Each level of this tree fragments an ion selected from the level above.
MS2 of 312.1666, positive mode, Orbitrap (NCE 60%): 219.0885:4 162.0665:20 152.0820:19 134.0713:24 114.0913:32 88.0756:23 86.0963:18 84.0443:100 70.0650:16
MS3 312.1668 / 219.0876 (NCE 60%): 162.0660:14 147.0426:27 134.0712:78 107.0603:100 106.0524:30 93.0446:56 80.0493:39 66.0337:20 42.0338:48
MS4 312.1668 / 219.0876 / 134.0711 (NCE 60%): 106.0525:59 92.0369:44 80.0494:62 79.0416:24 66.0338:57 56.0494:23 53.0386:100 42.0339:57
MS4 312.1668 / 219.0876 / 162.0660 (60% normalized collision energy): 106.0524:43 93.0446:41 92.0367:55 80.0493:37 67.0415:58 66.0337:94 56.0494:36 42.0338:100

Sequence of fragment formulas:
C13H22N5O4+, minus C3H11NO2 gives C10H11N4O2+, minus C2H3NO gives C8H8N3O+
{"adduct": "[M+H]+", "formula": "C13H21N5O4", "name": "Xanthinol", "smiles": "CN(CCO)CC(O)Cn1cnc2c1c(=O)n(C)c(=O)n2C"}
